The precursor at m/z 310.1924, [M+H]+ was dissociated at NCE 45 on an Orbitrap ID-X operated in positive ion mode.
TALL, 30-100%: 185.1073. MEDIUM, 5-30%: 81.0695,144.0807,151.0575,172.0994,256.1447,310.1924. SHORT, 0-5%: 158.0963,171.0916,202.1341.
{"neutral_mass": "309.1841", "precursor_ion": "C19H24N3O+", "fragments": "256.1447 C15H18N3O+, 202.1341 C12H16N3+, 185.1073 C12H13N2+, 172.0994 C11H12N2+, 171.0916 C11H11N2+, 158.0963 C11H12N+, 144.0807 C10H10N+, 81.0695 C6H9+", "formula": "C19H23N3O", "rdbe": "10", "groups": "amide, benzene ring, pyrazole", "smiles": "C1=CCCC(C(=O)NCCc2ccc(-c3ccnn3C)cc2)C1"}
